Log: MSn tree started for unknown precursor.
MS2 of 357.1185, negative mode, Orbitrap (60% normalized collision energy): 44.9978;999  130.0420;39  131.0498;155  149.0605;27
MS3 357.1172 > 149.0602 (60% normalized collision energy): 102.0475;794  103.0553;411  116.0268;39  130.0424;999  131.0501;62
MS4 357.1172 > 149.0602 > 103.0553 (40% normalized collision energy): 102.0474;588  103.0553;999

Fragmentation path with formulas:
C16H21O9- -(C7H12O7)-> C9H9O2- -(CH2O2)-> C8H7-
Ion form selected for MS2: [M+HCOO]-. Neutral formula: C15H20O7. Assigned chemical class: Organic oxygen compounds > Organooxygen compounds > Carbohydrates and carbohydrate conjugates. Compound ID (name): p-Coumaryl alcohol 4-O-glucoside. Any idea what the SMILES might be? OCC=Cc1ccc(OC2OC(CO)C(O)C(O)C2O)cc1.
